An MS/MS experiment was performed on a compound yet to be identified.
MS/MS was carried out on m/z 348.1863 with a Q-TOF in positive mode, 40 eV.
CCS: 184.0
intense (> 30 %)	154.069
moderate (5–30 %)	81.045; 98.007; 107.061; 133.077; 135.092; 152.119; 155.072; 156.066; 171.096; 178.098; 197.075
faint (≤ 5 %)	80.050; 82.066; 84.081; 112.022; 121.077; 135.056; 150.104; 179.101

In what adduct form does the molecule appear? [M+H]+. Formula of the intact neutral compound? C17H25N5OS. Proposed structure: CC(C)(C)c1nc(CNC(=O)N2CCCCC2c2cn[nH]c2)cs1.
